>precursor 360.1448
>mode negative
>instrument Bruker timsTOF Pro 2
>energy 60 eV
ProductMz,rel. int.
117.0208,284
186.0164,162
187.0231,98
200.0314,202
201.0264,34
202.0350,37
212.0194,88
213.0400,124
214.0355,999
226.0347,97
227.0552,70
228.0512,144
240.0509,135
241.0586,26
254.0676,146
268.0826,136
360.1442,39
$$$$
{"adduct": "[M-H]-", "neutral_mass": "361.1514", "precursor_ion": "C18H17F3N5-", "fragments": "268.0826 C11H9F3N5-, 254.0676 C10H7F3N5-, 228.0512 C8H5F3N5-, 214.0355 C7H3F3N5-, 117.0208 C5HN4-", "neutral_losses": "C7H8 (toluene) to 268.0826", "formula": "C18H18F3N5", "rdbe": "11", "groups": "aniline nitrogen, benzene ring, piperidine, imidazole, pyrimidine, trifluoromethyl", "smiles": "FC(F)(F)c1nc(N2CCC(Cc3ccccc3)CC2)c2nc[nH]c2n1"}
